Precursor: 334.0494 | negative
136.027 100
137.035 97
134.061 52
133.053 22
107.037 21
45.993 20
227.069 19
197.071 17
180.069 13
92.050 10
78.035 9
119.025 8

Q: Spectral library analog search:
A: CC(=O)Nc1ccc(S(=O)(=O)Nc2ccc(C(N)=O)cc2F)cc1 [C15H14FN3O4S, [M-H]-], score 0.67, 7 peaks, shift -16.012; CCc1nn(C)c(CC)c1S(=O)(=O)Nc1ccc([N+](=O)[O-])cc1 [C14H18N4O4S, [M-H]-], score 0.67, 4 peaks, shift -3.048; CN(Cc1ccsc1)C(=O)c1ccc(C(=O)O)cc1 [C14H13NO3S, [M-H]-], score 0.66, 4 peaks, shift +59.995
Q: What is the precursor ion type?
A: [M-H]-
Q: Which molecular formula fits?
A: C14H13N3O5S
Q: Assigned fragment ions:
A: 137.035 C6H5N2O2-, 136.027 C6H4N2O2-, 134.061 C8H8NO-, 133.053 C8H7NO-, 107.037 C6H5NO-, 92.050 C6H6N-, 78.035 C5H4N-, 45.993 NO2-
Q: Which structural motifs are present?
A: amide, aniline nitrogen, nitro, sulfonamide, benzene ring
Q: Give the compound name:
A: sulfanitran
Q: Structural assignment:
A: CC(=O)Nc1ccc(S(=O)(=O)Nc2ccc([N+](=O)[O-])cc2)cc1
Q: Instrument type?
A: Orbitrap ID-X
Q: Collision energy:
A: 60% (normalized)
